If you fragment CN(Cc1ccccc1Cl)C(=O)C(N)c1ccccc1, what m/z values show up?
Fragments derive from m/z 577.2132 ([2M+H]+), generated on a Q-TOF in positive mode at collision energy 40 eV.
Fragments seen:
above 30% of base peak	106.067, 156.060, 289.110
5-30%	154.041, 201.046, 233.068, 244.091, 247.085, 272.088
CCS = 229.8
